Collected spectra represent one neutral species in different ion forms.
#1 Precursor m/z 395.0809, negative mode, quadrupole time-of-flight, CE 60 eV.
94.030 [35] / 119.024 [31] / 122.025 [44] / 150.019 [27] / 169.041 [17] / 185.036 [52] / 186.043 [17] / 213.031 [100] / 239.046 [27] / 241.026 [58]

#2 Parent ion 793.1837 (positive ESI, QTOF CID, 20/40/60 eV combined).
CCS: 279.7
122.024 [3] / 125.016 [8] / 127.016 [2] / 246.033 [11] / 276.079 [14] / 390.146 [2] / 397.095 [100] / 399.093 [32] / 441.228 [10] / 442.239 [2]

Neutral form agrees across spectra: 396.0882 from 395.0809 as [M-H]-; 396.0882 from 793.1837 as [2M+H]+.
1. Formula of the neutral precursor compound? C21H17ClN2O4
2. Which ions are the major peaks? from the [2M+H]+ precursor, 397.095 C21H18ClN2O4+; 125.016 C7H6Cl+
3. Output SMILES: O=C(Nc1cccc2c1OCCO2)c1ccc(=O)n(Cc2ccccc2Cl)c1
